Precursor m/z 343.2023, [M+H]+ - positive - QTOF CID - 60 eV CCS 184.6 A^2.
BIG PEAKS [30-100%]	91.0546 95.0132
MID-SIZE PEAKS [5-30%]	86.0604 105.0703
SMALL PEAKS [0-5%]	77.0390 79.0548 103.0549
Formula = C20H26N2O3
Smiles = CC(NC(=O)CCCNC(=O)c1ccco1)C(C)(C)c1ccccc1
Name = 4-[(furan-2-yl)formamido]-N-(3-methyl-3-phenylbutan-2-yl)butanamide
